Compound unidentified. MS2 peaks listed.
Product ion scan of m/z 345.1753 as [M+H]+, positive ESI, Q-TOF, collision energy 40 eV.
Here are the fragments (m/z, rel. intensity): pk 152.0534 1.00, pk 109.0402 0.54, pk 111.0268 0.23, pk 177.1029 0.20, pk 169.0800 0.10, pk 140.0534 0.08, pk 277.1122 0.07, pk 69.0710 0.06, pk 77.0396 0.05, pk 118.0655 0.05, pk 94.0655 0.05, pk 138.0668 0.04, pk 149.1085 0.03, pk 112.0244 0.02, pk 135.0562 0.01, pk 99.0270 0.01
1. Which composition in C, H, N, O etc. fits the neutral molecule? C18H24N4OS
2. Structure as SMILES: C1CC1C(C)n1nc(C(=O)N2CCCC2c2csc(C)n2)cc1C
